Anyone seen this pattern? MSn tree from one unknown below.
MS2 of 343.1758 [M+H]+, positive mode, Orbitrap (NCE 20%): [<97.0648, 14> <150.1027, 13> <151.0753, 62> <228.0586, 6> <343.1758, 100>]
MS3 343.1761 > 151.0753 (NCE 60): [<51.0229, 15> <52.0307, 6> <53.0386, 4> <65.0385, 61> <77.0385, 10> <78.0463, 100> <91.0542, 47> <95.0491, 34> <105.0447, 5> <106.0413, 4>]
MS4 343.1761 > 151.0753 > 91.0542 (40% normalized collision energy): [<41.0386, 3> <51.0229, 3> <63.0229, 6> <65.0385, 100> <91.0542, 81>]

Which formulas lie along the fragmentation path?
C18H23N4O3+ -(C9H12N4O)-> C9H11O2+ -(C2H4O2)-> C7H7+
Formula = C18H22N4O3
Smiles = COc1ccc(OC)c(CNC(=O)c2ccnc(N3CCCC3)n2)c1
